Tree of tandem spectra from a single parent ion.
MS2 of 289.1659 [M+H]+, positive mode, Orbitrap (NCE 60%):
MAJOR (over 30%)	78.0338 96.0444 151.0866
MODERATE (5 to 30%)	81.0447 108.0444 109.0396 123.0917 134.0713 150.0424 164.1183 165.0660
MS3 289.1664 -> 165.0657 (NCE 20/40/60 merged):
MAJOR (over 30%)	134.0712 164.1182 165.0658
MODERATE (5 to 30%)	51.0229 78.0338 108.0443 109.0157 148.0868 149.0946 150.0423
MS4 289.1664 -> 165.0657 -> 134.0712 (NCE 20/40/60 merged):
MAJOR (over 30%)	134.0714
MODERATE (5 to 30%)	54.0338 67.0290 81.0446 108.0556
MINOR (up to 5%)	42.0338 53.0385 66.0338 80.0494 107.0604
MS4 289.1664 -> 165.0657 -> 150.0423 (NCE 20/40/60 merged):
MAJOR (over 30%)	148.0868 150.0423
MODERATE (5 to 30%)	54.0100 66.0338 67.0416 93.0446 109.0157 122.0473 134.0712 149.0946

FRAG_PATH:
C15H21N4O2+ -(C7H12N2)-> C8H9N2O2+ -(CH3)-> C7H6N2O2+
Q: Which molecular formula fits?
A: C15H20N4O2
Q: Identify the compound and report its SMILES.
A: COc1cccnc1N(C)C(=O)c1cc(C(C)C)nn1C
